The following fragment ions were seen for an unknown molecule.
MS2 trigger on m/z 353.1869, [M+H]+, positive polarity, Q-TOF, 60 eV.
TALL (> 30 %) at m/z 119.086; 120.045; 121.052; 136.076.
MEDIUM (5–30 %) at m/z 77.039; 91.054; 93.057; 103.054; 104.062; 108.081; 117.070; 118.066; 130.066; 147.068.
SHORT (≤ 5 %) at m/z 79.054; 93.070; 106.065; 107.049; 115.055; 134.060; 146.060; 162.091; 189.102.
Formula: C21H24N2O3
Smiles: COc1ccccc1N1CCC(NC(=O)Cc2cc(C)ccc2C)C1=O
